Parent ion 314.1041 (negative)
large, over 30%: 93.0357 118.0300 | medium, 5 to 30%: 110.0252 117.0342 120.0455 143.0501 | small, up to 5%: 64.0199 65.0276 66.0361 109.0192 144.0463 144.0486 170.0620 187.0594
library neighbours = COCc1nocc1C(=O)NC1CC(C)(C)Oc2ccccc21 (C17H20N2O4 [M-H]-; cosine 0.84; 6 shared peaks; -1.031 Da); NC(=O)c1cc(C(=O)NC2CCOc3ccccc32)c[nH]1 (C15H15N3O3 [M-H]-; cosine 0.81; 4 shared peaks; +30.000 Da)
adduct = [M-H]-
formula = C17H17NO5
precursor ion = C17H16NO5-
fragments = 143.0501 C10H7O-, 120.0455 C7H6NO-, 118.0300 C7H4NO-, 117.0342 C8H5O-, 93.0357 C6H5O-
groups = carboxylic acid, amide, benzene ring, furan
smiles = CC1(C)CC(NC(=O)c2ccc(C(=O)O)o2)c2ccccc2O1
instrument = Bruker timsTOF Pro 2
collision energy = 60 eV
ccs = 184.9
